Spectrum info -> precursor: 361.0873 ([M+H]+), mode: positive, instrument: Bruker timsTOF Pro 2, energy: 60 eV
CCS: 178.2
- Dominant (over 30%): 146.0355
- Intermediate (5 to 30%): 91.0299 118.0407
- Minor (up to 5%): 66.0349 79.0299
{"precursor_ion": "C17H15ClFN4O2+", "formula": "C17H14ClFN4O2", "rdbe": "12", "smiles": "O=C(c1cnn2cccnc12)N1CCOC(c2ccc(F)cc2Cl)C1", "name": "2-(2-chloro-4-fluorophenyl)-4-{pyrazolo[1,5-a]pyrimidine-3-carbonyl}morpholine"}
